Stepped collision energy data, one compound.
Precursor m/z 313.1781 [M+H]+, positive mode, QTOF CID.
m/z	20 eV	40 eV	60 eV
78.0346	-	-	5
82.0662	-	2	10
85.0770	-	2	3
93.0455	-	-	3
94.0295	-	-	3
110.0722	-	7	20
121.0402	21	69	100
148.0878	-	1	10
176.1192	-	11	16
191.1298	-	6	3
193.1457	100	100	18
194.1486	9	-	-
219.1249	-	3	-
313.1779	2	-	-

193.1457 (C10H17N4+) rules the low-energy spectrum, and 121.0402 (C6H5N2O+) rules the high-energy one.
FRAGMENTS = 193.1457 C10H17N4+; 176.1192 C10H14N3+; 121.0402 C6H5N2O+; 110.0722 C5H8N3+; 82.0662 C5H8N+
FORMULA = C16H20N6O
SMILES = O=C(Nc1cccnc1)N1CCC(c2nnc3n2CCC3)CC1
NAME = N-(pyridin-3-yl)-4-{5H,6H,7H-pyrrolo[2,1-c][1,2,4]triazol-3-yl}piperidine-1-carboxamide
